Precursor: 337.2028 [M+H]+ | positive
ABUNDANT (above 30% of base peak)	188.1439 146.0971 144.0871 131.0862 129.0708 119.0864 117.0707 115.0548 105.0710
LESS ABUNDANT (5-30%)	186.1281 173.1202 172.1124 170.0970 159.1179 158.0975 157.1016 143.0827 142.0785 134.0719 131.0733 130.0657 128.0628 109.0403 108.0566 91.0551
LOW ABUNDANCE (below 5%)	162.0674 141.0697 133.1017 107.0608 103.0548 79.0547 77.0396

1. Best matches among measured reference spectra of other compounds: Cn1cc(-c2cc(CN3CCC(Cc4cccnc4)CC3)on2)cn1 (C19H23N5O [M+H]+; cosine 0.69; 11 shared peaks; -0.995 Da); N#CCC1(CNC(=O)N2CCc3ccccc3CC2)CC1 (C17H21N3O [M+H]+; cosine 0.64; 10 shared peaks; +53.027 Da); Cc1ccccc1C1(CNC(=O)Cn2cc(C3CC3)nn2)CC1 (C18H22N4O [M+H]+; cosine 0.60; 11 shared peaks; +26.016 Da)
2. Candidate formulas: C17H33FOS2 (-0.5 ppm), C20H24N4O (+1.5 ppm), C17H25FN4O2 (-1.9 ppm), C16H29FO6 (+2.1 ppm), C10H22F2N10O (+2.7 ppm); 26 CHNOPSFCl formulas within 10 ppm
3. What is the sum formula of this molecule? C20H24N4O
4. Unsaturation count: 11
5. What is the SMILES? CC(C)c1cccc2c1CCN(Cc1cc(-c3cnn(C)c3)no1)C2
6. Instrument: Bruker timsTOF Pro 2
7. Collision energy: 60 eV
8. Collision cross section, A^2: 193.6
